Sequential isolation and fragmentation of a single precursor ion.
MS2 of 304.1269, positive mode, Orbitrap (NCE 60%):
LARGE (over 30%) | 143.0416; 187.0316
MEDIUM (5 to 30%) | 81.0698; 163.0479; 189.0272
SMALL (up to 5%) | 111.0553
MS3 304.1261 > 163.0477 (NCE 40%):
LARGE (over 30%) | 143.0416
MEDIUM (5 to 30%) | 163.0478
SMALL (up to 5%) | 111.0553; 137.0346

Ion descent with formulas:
C13H17F3N3O2+ -(C7H11NO2)-> C6H6F3N2+
adduct	[M+H]+
formula	C13H16F3N3O2
smiles	O=C(Nc1ccc(C(F)(F)F)nc1)NC1(CO)CCCC1
